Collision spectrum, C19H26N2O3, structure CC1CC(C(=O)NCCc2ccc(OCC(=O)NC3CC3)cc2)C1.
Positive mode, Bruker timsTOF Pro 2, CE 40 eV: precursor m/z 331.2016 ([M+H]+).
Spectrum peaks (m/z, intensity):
ProductMz: 69.0699 70.0652 77.0385 97.0650 98.0604 103.0546 105.0702 120.0807 121.0652 132.0812 133.0653 135.0811 150.0914 161.0601 161.0964 218.1179
rel_int: 30 36 9 7 28 38 36 7 100 10 72 20 19 10 13 40
assignment: [C5H9+] [C4H8N+] [C6H5+] [C6H9O+] [C5H8NO+] [C8H7+] [C8H9+] [C8H10N+] [C8H9O+] [C9H10N+] [C9H9O+] [C9H11O+] [C9H12NO+] [C10H9O2+] - [C13H16NO2+]
Collision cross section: 177.4
